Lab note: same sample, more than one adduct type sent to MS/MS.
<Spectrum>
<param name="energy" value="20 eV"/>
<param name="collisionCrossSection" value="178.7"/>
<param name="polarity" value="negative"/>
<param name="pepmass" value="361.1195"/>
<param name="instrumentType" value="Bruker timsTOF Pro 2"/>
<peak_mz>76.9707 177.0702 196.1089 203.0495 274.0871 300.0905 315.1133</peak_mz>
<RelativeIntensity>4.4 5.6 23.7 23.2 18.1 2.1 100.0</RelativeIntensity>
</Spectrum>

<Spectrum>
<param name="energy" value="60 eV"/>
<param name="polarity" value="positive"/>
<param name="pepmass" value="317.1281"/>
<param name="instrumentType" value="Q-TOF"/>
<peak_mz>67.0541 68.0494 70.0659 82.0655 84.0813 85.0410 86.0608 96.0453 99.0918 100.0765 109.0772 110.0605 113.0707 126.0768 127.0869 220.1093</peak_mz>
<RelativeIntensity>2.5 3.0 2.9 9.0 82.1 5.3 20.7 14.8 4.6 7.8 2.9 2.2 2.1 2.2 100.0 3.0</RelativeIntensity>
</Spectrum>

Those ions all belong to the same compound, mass 316.1213 from 361.1195 as [M+HCOO]-; 316.1208 from 317.1281 as [M+H]+.
Question: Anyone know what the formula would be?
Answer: C12H20N4O4S
Question: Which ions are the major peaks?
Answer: from the [M+HCOO]- precursor, 315.1133 C12H19N4O4S-; 274.0871 C10H16N3O4S-; 203.0495 C7H11N2O3S-; 196.1089 C9H14N3O2-; 177.0702 C6H13N2O2S-
Question: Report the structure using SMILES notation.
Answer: Cc1noc(C)c1NC(=O)NCC1CCCN1S(C)(=O)=O
Question: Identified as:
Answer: 3-(3,5-dimethyl-1,2-oxazol-4-yl)-1-{[(2R)-1-methanesulfonylpyrrolidin-2-yl]methyl}urea
